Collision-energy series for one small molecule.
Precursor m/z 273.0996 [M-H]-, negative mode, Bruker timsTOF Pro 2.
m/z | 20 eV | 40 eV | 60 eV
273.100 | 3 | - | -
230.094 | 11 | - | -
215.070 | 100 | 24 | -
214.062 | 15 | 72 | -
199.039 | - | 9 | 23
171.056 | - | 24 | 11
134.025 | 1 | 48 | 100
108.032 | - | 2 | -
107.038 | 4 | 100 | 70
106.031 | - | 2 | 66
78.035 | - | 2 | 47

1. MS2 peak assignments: 230.094 C12H12N3O2-, 214.062 C11H8N3O2-, 171.056 C10H7N2O-, 106.031 C6H4NO-, 78.035 C5H4N-
2. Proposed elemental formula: C13H14N4O3
3. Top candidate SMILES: Cn1cc(C(=O)Nc2ccc(OCC(N)=O)cc2)cn1
